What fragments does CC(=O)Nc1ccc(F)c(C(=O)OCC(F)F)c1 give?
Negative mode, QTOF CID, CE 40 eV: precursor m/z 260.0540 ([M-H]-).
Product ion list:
TALL (>30%): 109.0336 [C6H4FN-] 136.0205 [C7H3FNO-] 151.0440 [C8H6FNO-]
MEDIUM (5-30%): 89.0274 [C6H3N-] 116.0147 [C7H2NO-] 132.0453 [C8H6NO-]
SHORT (<5%): 88.0199 102.0363 134.0415 [C8H5FN-] 153.0232 [C7H4FNO2-] 156.0267 178.0296 [C9H5FNO2-] 218.0426 [C9H7F3NO2-]
